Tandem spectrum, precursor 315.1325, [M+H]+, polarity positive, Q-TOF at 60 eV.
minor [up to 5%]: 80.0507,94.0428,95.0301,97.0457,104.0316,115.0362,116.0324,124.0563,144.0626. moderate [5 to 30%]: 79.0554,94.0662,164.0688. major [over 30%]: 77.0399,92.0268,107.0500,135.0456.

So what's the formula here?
C15H17F3N2O2
What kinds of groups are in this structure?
amide, methoxy, secondary amine, benzene ring, piperidine, pyrrolidine, trifluoromethyl
Resolved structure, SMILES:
COc1cccc(C(=O)NCC23CNCC2(C(F)(F)F)C3)c1
